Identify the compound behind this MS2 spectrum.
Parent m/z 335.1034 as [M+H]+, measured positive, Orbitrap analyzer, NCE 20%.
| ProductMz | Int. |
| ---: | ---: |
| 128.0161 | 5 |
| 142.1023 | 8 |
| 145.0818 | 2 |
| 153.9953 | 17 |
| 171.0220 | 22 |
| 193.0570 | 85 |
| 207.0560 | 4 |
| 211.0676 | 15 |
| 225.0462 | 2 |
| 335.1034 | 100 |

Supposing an [M+H]+ ion, M works out to 335.1034 - 1.0073 = 334.0961 Da.
Note: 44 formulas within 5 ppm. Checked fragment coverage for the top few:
C14H17F3N2O2S -0.5 ppm, 100%
C12H11F5N6 -1.2 ppm, 68%
C15H21F2O2PS -2.0 ppm, 66%
C17H16F2N2OS +2.9 ppm, 72%
Assigning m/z 153.9953 as C6H4NO2S+ works for C14H17F3N2O2S; the same peak has no subformula in C17H16F2N2OS.
Fragment-based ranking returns C14H17F3N2O2S; error = -0.5 ppm, RDBE = 6.
MS2 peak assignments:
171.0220 C6H7N2O2S+, loss of C8H11F3
153.9953 C6H4NO2S+, loss of C8H14F3N
142.1023 C8H13FN+, loss of C6H5F2NO2S
128.0161 C5H6NOS+, loss of C9H12F3NO
Confirmed: C(N)(=O)c1ccc(C(=O)NCC2CCC(C(F)(F)F)CC2)s1 (C14H17F3N2O2S).
